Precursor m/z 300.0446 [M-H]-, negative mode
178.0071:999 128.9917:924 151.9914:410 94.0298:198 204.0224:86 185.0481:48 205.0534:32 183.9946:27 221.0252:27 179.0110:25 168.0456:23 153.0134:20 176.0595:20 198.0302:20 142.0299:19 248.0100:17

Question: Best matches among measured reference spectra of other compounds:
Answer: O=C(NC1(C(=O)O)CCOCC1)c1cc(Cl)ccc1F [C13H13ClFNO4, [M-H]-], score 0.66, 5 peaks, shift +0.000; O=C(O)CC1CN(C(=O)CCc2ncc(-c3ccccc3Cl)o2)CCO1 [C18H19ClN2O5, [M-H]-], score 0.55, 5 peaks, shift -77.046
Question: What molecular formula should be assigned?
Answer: C13H13ClFNO4
Question: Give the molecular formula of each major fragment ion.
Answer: 204.0224 C11H7ClNO-, 178.0071 C9H5ClNO-, 151.9914 C7H3ClNO-, 128.9917 C6H3ClF-, 94.0298 C5H4NO-
Question: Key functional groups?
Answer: carboxylic acid, amide, methoxy, benzene ring, aryl fluoride, aryl chloride
Question: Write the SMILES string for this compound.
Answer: COC1CC(NC(=O)c2cc(Cl)ccc2F)(C(=O)O)C1
Question: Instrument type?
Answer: Bruker timsTOF Pro 2
Question: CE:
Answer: 40 eV
Question: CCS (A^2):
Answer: 169.7
